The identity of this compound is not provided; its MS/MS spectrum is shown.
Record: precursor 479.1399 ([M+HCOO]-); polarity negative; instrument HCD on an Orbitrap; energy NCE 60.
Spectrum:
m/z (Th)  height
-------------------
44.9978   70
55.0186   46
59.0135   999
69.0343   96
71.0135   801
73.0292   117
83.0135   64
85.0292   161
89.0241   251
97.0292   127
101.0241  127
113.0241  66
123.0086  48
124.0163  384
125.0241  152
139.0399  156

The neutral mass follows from [M+HCOO]- as 479.1399 - 44.9982 = 434.1417 Da.
117 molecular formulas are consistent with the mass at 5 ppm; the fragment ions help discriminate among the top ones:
C24H28Cl2O3 +0.3 ppm, 100%
C31H18N2O -0.5 ppm, 100%
C18H26O12 -1.7 ppm, 100%
Tied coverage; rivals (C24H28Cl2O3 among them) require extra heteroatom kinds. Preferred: C18H26O12, -1.7 ppm, RDBE 6.
Taking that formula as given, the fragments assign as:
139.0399 C7H7O3-, loss of C12H20O11
125.0241 C6H5O3-, loss of C13H22O11
124.0163 C6H4O3-, loss of C13H23O11
101.0241 C4H5O3-, loss of C15H22O11
97.0292 C5H5O2-, loss of C14H22O12
89.0241 C3H5O3-, loss of C16H22O11
85.0292 C4H5O2-, loss of C15H22O12
71.0135 C3H3O2-, loss of C16H24O12
59.0135 C2H3O2-, loss of C17H24O12; acetate or sugar cross-ring ion
Top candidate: 2-(4-Hydroxy-3-methoxyphenoxy)-6-[(3,4,5-trihydroxyoxan-2-yl)oxymethyl]oxane-3,4,5-triol, C18H26O12, SMILES COc1cc(OC2OC(COC3OCC(O)C(O)C3O)C(O)C(O)C2O)ccc1O
What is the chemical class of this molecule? Carbohydrates and carbohydrate conjugates
Family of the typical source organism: Asteraceae
